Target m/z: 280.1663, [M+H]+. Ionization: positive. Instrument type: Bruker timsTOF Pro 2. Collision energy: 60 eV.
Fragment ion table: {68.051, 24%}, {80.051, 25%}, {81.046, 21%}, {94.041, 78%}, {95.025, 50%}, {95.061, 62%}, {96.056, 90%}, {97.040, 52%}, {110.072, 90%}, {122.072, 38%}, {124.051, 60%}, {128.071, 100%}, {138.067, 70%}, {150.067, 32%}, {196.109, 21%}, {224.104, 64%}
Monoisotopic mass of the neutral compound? 279.1583
Neutral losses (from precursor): C4H8 (butene) to 224.104
Elemental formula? C14H21N3O3
double_bond_equivalents: 6
Compound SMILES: CC(C)COc1cncc(N2CC3COCC(C2)O3)n1
